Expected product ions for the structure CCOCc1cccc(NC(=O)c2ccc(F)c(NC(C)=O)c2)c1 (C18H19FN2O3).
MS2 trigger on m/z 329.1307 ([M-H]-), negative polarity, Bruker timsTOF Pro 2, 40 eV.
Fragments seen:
peakList = {102.036: 38, 110.040: (35, "C6H5FN-"), 118.029: (35, "C7H4NO-"), 131.038: (94, "C8H5NO-"), 132.046: 999, 150.093: 139, 152.053: (165, "C8H7FNO-"), 287.121: (23, "C16H16FN2O2-"), 309.125: (284, "C18H17N2O3-")}
CCS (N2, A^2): 186.5
